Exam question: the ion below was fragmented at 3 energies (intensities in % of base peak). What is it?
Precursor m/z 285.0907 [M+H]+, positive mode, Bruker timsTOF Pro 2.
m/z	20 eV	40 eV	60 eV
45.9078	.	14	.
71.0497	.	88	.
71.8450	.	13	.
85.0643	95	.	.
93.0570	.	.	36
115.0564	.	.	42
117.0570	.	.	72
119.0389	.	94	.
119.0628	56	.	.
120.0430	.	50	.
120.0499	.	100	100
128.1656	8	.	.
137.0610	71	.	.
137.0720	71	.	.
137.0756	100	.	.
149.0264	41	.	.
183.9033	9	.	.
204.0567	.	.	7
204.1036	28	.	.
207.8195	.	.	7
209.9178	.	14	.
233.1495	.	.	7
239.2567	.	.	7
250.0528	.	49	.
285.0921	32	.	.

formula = C12H16N2O4S
smiles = NC(=O)c1ccc(NS(=O)(=O)CC2CCCO2)cc1
